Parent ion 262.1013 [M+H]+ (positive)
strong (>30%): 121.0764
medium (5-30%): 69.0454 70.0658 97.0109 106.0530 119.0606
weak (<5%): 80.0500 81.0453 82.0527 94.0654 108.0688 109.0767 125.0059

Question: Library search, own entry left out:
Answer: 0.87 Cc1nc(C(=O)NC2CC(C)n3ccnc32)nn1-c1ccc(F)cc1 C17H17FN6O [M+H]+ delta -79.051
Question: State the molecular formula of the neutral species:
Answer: C13H15N3OS
Question: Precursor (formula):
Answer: C13H16N3OS+
Question: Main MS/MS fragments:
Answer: 121.0764 C7H9N2+, 119.0606 C7H7N2+, 106.0530 C6H6N2+, 97.0109 C5H5S+, 69.0454 C3H5N2+
Question: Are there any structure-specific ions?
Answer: 70.0658 = pyrrolinium (proline/pyrrolidine immonium)
Question: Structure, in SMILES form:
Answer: c1csc(CC(=O)N2CCCC2c2ncc[nH]2)c1
Question: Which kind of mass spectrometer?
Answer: Bruker timsTOF Pro 2
Question: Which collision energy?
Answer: 40 eV
Question: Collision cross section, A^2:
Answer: 157.4
